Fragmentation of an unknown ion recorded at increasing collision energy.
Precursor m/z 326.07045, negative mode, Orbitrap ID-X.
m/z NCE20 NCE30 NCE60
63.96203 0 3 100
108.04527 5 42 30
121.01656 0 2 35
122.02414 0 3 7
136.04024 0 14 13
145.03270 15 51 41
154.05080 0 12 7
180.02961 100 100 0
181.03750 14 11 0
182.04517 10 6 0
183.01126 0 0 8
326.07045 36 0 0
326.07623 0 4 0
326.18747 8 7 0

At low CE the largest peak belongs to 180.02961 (C8H6NO4-); by high CE, 63.96203 (O2S-) is largest.
Question: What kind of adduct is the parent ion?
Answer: [M-H]-
Question: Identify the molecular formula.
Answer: C14H17NO6S
Question: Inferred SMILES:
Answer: COc1cc(C(=O)O)cc(NS(=O)(=O)C2=CCCCC2)c1O
